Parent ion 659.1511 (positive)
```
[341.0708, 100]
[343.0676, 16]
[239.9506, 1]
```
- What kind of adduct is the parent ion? [2M+Na]+
- Calculate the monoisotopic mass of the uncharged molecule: 318.0805
- Which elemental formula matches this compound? C13H19ClN2O3S
- MS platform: Bruker timsTOF Pro 2
- Energy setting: 40 eV
- Collision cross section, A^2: 240.3
